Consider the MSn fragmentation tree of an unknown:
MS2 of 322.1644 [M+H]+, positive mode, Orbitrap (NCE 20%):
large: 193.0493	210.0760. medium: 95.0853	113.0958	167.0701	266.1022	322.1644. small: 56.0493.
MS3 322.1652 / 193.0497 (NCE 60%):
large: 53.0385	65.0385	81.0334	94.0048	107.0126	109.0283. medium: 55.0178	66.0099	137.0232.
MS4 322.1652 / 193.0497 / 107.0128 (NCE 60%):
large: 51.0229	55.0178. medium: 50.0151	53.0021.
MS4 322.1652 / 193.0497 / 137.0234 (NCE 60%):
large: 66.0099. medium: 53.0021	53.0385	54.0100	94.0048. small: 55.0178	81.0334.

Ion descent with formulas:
C17H24NO5+, minus C7H15NO gives C10H9O4+, minus C4H6O2 gives C6H3O2+
C17H24NO5+, minus C7H15NO gives C10H9O4+, minus C3H4O gives C7H5O3+
FORMULA	C17H23NO5
SMILES	N(C(=O)c1cc(OC)c2c(c1)OCCO2)C1CCOC(C)(C)C1
